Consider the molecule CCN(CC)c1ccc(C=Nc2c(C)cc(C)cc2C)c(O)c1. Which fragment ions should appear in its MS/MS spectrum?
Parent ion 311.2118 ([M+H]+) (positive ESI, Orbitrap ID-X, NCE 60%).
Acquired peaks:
**Abundant (above 30% of base peak)** 131.0728	146.0963	178.1225
**Less abundant (5-30%)** 119.0854	150.1276	166.1226	267.1491	311.2117
